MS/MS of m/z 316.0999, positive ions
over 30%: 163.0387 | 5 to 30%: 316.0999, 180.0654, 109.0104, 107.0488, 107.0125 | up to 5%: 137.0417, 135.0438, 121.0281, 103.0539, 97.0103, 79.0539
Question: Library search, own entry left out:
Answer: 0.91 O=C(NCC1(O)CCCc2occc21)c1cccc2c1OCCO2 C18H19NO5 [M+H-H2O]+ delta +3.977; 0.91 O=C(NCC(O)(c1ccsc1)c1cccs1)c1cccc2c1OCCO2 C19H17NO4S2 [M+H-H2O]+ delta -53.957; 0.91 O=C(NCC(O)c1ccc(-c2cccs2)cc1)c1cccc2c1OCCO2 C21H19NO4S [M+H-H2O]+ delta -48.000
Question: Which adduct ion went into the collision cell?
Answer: [M+H]+
Question: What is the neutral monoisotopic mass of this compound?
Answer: 315.0929
Question: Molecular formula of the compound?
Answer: C17H17NO3S
Question: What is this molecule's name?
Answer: N-{[1-(thiophen-3-yl)cyclopropyl]methyl}-2,3-dihydro-1,4-benzodioxine-5-carboxamide
Question: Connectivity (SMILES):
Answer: O=C(NCC1(c2ccsc2)CC1)c1cccc2c1OCCO2
Question: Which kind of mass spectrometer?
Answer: Orbitrap ID-X
Question: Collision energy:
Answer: stepped or merged NCE 20/30/60
